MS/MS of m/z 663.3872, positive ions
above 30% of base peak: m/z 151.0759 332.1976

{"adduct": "[2M+H]+", "formula": "C18H25N3O3", "fragments": "332.1976 C18H26N3O3+; 151.0759 C9H11O2+", "smiles": "COc1cc(CNc2nnc(CC3CCCCC3)o2)cc(OC)c1", "instrument": "Bruker timsTOF Pro 2", "collision_energy": "60 eV", "ccs": "263.5"}
